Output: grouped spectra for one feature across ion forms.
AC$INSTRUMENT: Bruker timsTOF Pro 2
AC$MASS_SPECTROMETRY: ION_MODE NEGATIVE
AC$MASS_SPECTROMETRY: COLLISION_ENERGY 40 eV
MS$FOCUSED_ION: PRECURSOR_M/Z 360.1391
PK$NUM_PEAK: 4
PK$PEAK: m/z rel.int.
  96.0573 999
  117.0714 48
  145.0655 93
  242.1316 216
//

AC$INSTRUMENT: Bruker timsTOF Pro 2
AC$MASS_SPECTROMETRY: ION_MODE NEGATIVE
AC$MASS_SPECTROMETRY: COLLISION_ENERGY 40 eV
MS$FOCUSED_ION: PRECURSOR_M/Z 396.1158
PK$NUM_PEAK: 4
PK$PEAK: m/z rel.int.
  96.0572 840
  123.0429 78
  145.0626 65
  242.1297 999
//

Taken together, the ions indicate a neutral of 361.1464 from 360.1391 as [M-H]-, 361.1464 from 396.1158 as [M+Cl]-.
1. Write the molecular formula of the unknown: C18H23N3O3S
2. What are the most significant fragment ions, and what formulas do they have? from the [M+Cl]- precursor, 242.1297 C14H16N3O-, 96.0572 C4H6N3-
3. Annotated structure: Cc1cccc(CCC(=O)Nc2cc(C)nn2C2CCS(=O)(=O)C2)c1
4. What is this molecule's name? N-[1-(1,1-dioxo-1lambda6-thiolan-3-yl)-3-methyl-1H-pyrazol-5-yl]-3-(3-methylphenyl)propanamide
